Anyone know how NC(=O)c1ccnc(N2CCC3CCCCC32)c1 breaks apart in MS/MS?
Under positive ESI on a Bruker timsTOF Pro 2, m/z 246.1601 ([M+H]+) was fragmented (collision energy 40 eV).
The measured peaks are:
# abundant
150.067
# less abundant
121.040	133.040	138.067
# low abundance
78.034	81.070	105.045	246.161
